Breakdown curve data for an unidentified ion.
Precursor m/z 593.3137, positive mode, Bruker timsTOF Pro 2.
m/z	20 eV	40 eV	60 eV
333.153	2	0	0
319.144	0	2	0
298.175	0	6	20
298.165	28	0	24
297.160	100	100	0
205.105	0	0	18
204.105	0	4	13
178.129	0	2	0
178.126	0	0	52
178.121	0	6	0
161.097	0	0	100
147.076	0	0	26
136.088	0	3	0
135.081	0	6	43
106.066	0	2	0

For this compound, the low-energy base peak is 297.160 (C18H21N2O2+) and the high-energy base peak is 161.097 (C11H13O+).
Question: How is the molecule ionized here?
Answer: [2M+H]+
Question: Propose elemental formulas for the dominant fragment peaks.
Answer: 297.160 C18H21N2O2+, 161.097 C11H13O+, 135.081 C9H11O+
Question: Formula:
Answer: C18H20N2O2
Question: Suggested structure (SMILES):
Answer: c12cc(OC)ccc1CN(C(=O)Nc1ccccc1)CCC2
